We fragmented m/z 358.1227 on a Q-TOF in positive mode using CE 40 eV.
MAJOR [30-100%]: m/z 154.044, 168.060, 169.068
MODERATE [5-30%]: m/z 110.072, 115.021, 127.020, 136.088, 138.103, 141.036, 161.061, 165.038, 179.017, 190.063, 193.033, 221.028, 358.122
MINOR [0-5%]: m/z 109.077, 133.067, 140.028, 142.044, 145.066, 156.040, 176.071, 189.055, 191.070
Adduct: [M+H]+
Formula: C18H19N3O3S
Fragments: 221.028 C11H9O3S+, 168.060 C7H10N3S+, 161.061 C10H9O2+, 154.044 C6H8N3S+, 138.103 C7H12N3+
Smiles: CCn1c(SCc2cc(=O)oc3c(C)c(O)ccc23)nnc1C1CC1
